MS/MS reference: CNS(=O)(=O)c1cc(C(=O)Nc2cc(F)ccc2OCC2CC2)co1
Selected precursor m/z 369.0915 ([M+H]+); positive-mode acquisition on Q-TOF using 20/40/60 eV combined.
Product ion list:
• 369.092 → 3 <C16H18FN2O5S+>,
• 327.045 → 4 <C13H12FN2O5S+>,
• 315.045 → 29 <C12H12FN2O5S+>,
• 188.002 → 100,
• 96.045 → 2,
• 95.013 → 2 <C5H3O2+>,
• 83.013 → 5
